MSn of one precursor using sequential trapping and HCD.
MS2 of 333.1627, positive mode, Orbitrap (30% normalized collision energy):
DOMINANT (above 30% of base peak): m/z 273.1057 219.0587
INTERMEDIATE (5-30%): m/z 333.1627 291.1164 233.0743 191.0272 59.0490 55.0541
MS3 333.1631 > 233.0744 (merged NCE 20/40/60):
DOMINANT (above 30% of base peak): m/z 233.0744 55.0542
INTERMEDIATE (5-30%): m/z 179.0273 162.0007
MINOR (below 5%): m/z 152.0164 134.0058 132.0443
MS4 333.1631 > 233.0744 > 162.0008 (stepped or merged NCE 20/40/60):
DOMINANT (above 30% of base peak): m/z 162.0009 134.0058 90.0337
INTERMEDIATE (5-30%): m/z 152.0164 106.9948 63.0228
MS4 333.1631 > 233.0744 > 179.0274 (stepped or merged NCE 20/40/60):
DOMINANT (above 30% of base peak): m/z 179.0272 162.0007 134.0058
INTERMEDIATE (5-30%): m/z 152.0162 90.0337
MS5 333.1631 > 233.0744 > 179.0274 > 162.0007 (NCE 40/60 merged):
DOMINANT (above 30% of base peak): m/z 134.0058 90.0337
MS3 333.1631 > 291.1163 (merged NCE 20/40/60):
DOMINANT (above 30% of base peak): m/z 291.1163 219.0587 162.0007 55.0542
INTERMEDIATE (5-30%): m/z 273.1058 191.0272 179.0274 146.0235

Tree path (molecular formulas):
C18H25N2O2S+ -(C6H12O)-> C12H13N2OS+ -(C4H9N)-> C8H4NOS+
C18H25N2O2S+ -(C6H12O)-> C12H13N2OS+ -(C4H6)-> C8H7N2OS+ -(H3N)-> C8H4NOS+
C18H25N2O2S+ -(C3H6)-> C15H19N2O2S+
ADDUCT	[M+H]+
FORMULA	C18H24N2O2S
SMILES	c12ccccc1nc(SCC1CC1)n(CCCOC(C)C)c2=O
